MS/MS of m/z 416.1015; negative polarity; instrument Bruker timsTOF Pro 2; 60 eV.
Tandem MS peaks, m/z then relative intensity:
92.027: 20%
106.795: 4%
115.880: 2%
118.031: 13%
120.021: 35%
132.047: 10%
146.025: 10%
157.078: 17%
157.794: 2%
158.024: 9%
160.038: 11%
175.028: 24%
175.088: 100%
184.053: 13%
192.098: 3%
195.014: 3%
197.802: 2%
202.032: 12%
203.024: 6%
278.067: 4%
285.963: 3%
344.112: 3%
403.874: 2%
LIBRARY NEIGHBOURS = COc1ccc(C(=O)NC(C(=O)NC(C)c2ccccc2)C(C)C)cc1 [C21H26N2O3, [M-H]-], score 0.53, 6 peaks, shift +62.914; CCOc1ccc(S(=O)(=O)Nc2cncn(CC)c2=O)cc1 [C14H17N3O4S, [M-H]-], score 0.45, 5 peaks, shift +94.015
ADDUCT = [M+Cl]-
FORMULA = C20H19N3O5
FRAGMENTS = 175.088 C10H11N2O-; 158.024 C9H4NO2-; 157.078 C10H9N2-; 146.025 C8H4NO2-; 132.047 C8H6NO-; 118.031 C7H4NO-
SMILES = O=C(CNC(=O)c1ccc2c(c1)OCO2)Nc1cccc(N2CCCC2=O)c1
NAME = 2-[(1,3-dioxaindan-5-yl)formamido]-N-[3-(2-oxopyrrolidin-1-yl)phenyl]acetamide
